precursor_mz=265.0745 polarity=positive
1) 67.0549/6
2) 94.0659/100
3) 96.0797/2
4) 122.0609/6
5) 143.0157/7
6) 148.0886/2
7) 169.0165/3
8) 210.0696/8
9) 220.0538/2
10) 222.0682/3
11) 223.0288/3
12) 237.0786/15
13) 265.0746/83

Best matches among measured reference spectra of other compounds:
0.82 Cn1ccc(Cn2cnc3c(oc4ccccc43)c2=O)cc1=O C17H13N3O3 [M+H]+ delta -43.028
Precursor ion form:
[M+H]+
Which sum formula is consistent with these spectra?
C13H13ClN2O2
Identify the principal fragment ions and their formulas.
237.0786 C12H14ClN2O+; 210.0696 C11H13ClNO+; 122.0609 C7H8NO+; 94.0659 C6H8N+; 67.0549 C5H7+
What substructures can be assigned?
amide; phenol; nitrile; benzene ring; aryl chloride
SMILES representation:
N#CC1(C(=O)Nc2ccc(Cl)cc2O)CCCC1
MS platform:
Bruker timsTOF Pro 2
Which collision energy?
20 eV
Collision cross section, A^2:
161.1
